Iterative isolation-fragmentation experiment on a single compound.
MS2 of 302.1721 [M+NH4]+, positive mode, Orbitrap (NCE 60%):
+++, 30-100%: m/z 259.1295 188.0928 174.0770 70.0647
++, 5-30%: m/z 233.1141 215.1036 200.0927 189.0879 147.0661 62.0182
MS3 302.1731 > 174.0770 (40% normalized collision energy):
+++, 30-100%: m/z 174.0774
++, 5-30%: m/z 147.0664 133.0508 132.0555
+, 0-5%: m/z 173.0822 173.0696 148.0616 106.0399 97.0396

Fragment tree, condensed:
C14H20N7O+ -(C6H12N2O)-> C8H8N5+
1. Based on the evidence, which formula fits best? C14H16N6O
2. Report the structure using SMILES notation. Cn1ncc2c(Nc3ccccc3)nc(NCCO)nc21
3. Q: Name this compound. 2-((1-methyl-4-(phenylamino)-1H-pyrazolo(3,4-d)pyrimidin-6-yl)amino)ethanol
